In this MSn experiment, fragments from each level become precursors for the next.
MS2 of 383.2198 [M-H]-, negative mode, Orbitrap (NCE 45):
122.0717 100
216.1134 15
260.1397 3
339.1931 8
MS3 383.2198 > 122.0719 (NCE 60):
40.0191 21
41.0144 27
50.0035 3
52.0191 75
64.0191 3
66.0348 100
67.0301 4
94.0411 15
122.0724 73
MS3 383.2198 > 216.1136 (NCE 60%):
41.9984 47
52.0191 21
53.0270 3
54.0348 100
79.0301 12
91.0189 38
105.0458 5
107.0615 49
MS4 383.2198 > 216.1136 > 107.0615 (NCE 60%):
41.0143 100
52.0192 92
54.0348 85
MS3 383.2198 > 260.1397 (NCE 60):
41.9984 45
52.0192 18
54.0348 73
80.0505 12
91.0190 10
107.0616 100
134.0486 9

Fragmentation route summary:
C20H27N6O2- -(C14H19N3O2)-> C6H8N3-
C20H27N6O2- -(C8H13N3O)-> C12H14N3O- -(C6H7NO)-> C6H7N2-
C20H27N6O2- -(C6H9N3)-> C14H18N3O2-
Formula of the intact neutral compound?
C20H28N6O2
Deduced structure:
CC1Cc2c(C(=O)N3CCC(n4nnc5c4CCCC5)CC3)n[nH]c2C(C)O1
